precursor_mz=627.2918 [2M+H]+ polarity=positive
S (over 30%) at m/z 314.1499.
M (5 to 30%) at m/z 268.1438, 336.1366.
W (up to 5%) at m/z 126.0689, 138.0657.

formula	C17H19N3O3
fragments	314.1499 C17H20N3O3+, 268.1438 C16H18N3O+
groups	carboxylic acid, amide, benzene ring, piperidine, pyrazole
smiles	Cc1cc(C(=O)N2CCC(C(=O)O)(c3ccccc3)CC2)n[nH]1
instrument	Bruker timsTOF Pro 2
collision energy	40 eV
ccs	238.0
